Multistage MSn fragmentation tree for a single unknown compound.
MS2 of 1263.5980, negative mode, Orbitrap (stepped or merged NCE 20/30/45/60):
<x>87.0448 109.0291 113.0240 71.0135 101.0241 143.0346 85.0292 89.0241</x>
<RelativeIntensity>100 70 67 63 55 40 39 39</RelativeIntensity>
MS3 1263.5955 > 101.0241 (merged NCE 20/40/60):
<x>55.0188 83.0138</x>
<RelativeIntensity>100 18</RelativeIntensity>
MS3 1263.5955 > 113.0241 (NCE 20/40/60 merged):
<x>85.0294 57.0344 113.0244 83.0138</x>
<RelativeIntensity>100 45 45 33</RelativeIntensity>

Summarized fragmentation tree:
C60H95O28- -(C56H90O25)-> C4H5O3-
C60H95O28- -(C55H90O25)-> C5H5O3-
- Which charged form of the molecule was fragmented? [M-H]-
- Molecular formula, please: C60H96O28
- Canonical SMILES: CC(=O)OC1C(OC(=O)C(C)C)C2(CO)C(CC1(C)C)C1=CCC3C4(C)CCC(OC5OC(C)C(OC6OC(C(=O)O)C(O)C(OC7OC(CO)C(O)C(O)C7OC7OC(CO)C(O)C(O)C7O)C6O)C(O)C5O)C(C)(C)C4CCC3(C)C1(C)C(O)C2O
